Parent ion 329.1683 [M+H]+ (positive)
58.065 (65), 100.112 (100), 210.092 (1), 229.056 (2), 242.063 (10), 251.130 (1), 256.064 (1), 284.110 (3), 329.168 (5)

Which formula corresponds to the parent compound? C19H24N2OS
Tentative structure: COc1ccc2c(c1)N(CC(C)CN(C)C)c1ccccc1S2
What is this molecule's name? Levomepromazine
MS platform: Orbitrap ID-X
Which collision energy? NCE 30%
